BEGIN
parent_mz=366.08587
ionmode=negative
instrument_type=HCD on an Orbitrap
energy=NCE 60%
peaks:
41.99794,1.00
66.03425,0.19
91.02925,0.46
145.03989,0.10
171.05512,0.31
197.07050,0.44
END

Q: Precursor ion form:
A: [M+Cl]-
Q: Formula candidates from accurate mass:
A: C16H17N3O5 (-1.1 ppm), C12H21F3NO4P (+1.3 ppm), C17H18FN3OS (+3.0 ppm); 25 CHNOPSFCl formulas within 5 ppm
Q: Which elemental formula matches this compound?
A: C16H17N3O5
Q: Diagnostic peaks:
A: 41.99794 = cyanate
Q: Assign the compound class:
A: Pyrimidine 2-deoxyribonucleosides
Q: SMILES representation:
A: O=C(Nc1ccn(C2CC(O)C(CO)O2)c(=O)n1)c1ccccc1
Q: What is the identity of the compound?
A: N4-Benzoyl-2'-deoxycytidine
